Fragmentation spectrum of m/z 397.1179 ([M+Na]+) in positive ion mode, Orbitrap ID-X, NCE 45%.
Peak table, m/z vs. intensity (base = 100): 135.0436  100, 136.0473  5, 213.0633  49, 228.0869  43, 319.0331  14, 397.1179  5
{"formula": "C19H22N2O4S", "smiles": "COc1ccc(NS(=O)(=O)CCc2ccccc2)cc1N1CCCC1=O"}
